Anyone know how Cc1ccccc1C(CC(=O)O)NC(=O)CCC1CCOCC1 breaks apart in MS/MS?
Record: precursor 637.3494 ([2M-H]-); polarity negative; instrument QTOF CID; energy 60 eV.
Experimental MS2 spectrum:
tall [>30%]:
156.103 [C8H14NO2-],318.170 [C18H24NO4-]
medium [5-30%]:
126.095 [C7H12NO-],178.087 [C10H12NO2-]
short [<5%]:
138.093 [C8H12NO-]
Collision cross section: 255.1
